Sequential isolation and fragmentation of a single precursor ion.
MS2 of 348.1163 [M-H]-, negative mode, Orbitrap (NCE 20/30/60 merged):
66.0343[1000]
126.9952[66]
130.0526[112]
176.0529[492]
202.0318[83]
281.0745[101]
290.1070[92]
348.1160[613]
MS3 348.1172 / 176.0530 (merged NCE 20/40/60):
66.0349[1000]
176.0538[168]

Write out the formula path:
C20H18N3OS-, minus C10H8N2O gives C10H10NS-
Formula: C20H19N3OS
Name: N-(1-methyl-1H-indol-5-yl)-3-(1H-pyrrol-1-yl)-3-(thiophen-3-yl)propanamide
Smiles: Cn1ccc2cc(NC(=O)CC(c3ccsc3)n3cccc3)ccc21
